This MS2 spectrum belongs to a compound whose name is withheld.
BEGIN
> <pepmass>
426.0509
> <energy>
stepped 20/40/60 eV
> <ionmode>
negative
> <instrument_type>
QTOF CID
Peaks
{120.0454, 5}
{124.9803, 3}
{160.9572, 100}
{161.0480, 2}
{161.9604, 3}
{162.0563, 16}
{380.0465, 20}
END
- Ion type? [M+HCOO]-
- Monoisotopic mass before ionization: 381.0535
- Precursor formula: C19H18Cl2NO6-
- Which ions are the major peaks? 380.0465 C18H16Cl2NO4-, 162.0563 C9H8NO2-, 160.9572 C6H3Cl2O-, 124.9803 C6H2ClO-, 120.0454 C7H6NO-
- m/z 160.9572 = C6H3Cl2O-
- What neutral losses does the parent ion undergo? CH2O2 (formic acid from the adduct) to 380.0465
- What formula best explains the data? C18H17Cl2NO4
- How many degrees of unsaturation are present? 10
- functional_groups: lactam, alcohol, benzene ring, aryl chloride
- What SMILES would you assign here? C1CC(=O)Nc2cc(OCC(O)COc3ccc(Cl)cc3Cl)ccc21
- Identified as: 7-[3-(2,4-dichlorophenoxy)-2-hydroxypropoxy]-1,2,3,4-tetrahydroquinolin-2-one
